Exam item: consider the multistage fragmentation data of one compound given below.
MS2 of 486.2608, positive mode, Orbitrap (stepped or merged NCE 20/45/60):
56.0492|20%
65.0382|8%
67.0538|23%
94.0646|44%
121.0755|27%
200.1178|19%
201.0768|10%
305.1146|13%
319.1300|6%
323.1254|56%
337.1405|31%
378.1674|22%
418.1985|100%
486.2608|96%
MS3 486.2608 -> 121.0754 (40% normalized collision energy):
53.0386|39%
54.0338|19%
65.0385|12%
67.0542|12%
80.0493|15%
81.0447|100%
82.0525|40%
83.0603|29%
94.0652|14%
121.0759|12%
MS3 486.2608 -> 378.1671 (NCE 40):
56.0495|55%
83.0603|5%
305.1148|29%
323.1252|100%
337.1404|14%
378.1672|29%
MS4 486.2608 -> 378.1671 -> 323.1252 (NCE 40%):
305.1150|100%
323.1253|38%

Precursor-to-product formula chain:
C27H32N7O2+ -(C20H23N5O2)-> C7H9N2+
C27H32N7O2+ -(C8H12)-> C19H20N7O2+ -(C3H5N)-> C16H15N6O2+
{"adduct": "[M+H]+", "formula": "C27H31N7O2", "smiles": "C#CCN1CCN(c2ccc(Nc3ncc4c(C)c(C(C)=O)c(=O)n(C5CCCC5)c4n3)nc2)CC1", "name": "Palbociclib-propargyl"}
